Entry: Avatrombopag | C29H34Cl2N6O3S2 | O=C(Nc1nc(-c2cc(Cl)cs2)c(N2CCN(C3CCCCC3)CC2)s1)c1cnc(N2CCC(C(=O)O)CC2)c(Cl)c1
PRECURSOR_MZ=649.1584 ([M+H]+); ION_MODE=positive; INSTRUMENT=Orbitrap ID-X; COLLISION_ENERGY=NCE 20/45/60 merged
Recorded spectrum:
strong (>30%): 267.0527
medium (5-30%): 55.0539 82.0646 128.0701
weak (<5%): 83.0850 649.1597
